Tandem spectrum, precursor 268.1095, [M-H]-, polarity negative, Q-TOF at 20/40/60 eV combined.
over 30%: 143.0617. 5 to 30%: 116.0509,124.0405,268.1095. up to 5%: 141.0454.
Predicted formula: C15H15N3O2
Fragment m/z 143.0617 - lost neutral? C6H7NO2
Canonical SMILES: O=C(CNC(=O)C1CC1)Nc1cnc2ccccc2c1
